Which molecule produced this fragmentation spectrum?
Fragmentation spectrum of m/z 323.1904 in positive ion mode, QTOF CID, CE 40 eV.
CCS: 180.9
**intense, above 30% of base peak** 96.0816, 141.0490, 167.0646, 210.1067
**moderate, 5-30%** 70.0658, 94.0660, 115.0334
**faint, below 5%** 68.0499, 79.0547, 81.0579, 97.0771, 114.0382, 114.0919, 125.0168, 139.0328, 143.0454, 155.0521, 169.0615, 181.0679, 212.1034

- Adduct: [M+H]+
- Molecular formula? C16H26N4OS
- What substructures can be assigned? amide; tertiary amine; aniline nitrogen; piperidine; piperazine; thiazole
- Report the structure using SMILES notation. Cc1csc(N2CCN(C(C)C(=O)N3CCCCC3)CC2)n1
